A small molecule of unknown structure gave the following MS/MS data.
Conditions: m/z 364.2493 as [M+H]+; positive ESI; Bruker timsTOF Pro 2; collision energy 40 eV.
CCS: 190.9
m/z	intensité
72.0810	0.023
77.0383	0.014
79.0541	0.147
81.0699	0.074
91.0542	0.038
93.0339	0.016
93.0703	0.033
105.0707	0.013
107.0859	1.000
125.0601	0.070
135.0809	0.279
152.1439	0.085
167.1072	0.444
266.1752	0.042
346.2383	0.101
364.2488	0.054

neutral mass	363.2410
precursor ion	C21H34NO4+
formula	C21H33NO4
smiles	COC(=O)C12CCC(C(=O)N3CC(C)(C)OC4(CCCC4)C3)(CC1)CC2
